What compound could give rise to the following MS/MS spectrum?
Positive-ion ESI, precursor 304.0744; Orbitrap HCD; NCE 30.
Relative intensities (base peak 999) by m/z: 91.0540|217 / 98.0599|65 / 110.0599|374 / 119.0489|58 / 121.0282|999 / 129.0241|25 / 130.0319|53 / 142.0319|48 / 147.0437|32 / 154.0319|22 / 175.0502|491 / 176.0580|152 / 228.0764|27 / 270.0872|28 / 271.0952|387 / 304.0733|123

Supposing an [M+H]+ ion, M works out to 304.0744 - 1.0073 = 303.0671 Da.
Against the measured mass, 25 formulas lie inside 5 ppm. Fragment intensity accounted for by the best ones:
C8H14N7O2PS +1.3 ppm, 85%
C11H11F2N3O5 +1.5 ppm, 80%
C14H13N3O3S -2.1 ppm, 100%
C16H14ClNO3 +3.0 ppm, 59%
C15H14NO4P +3.6 ppm, 59%
C14H13N3O3S explains the most fragment signal, so it is taken as the formula (-2.1 ppm, 10 rings plus double bonds).
Main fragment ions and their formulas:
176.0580 C9H8N2O2+, loss of C5H6NOS
175.0502 C9H7N2O2+, loss of C5H7NOS
121.0282 C7H5O2+, loss of C7H9N3OS
110.0599 C6H8NO+, loss of C8H6N2O2S
98.0599 C5H8NO+, loss of C9H6N2O2S
Rough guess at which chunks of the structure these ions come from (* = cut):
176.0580 *CC1=NNC(=O)c2ccccc2O1
175.0502 *CC1=NNC(=O)c2ccccc2O1
121.0282 *Oc1ccccc1C(*)=O
98.0599 *c1nc(C)c(C)o1
Formula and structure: C14H13N3O3S; Cc1nc(SCC2=NNC(=O)c3ccccc3O2)oc1C
